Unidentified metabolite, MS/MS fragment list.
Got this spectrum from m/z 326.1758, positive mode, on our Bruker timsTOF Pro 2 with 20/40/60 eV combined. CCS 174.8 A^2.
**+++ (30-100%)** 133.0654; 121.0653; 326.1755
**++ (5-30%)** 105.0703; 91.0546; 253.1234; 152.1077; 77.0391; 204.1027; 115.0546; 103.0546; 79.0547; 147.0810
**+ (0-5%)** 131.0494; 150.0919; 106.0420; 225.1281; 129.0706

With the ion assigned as [M+H]+, the free molecule has mass 326.1758 - 1.0073 = 325.1685.
At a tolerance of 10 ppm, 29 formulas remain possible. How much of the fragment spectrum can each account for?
C13H23N7OS +0.1 ppm, 97%
C20H23NO3 +2.2 ppm, 100%
C15H24ClN5O +4.9 ppm, 100%
C14H24N5O2P +5.4 ppm, 100%
C13H20FN7O2 +7.0 ppm, 100%
Tied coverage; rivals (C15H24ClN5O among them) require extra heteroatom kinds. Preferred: C20H23NO3, +2.2 ppm, RDBE 10.
MS2 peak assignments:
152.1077 C9H14NO+, loss of C11H10O2
133.0654 C9H9O+, loss of C11H15NO2
121.0653 C8H9O+, loss of C12H15NO2
105.0703 C8H9+, loss of C12H15NO3
91.0546 C7H7+, loss of C13H17NO3; benzyl/tropylium
Each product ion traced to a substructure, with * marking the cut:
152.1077 *N(C)Cc1cccc(OC)c1
133.0654 *C1OCCc2ccccc21
121.0653 *Cc1cccc(OC)c1
105.0703 *CCc1ccccc1*
ID: COc1cccc(CN(C)C(=O)CC2OCCc3ccccc32)c1  FORMULA: C20H23NO3
